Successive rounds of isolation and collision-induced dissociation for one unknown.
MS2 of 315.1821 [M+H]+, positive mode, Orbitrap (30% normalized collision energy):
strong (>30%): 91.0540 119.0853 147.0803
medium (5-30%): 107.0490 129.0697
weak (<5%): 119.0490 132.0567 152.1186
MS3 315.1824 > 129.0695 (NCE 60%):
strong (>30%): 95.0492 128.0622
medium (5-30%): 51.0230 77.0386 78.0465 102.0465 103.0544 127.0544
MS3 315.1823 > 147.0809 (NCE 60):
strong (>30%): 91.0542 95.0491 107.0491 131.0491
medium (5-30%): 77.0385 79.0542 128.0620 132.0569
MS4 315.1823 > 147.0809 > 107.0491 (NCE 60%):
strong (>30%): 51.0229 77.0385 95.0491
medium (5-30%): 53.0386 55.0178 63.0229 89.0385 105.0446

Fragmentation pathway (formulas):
C17H23N4O2+ -(C7H14N4O2)-> C10H9+
C17H23N4O2+ -(C7H12N4O)-> C10H11O+ -(C3H4)-> C7H7O+
{"formula": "C17H22N4O2", "smiles": "c1ccc(OC2CC2)c(Cn2cc(CN3CCOCC3)nn2)c1"}
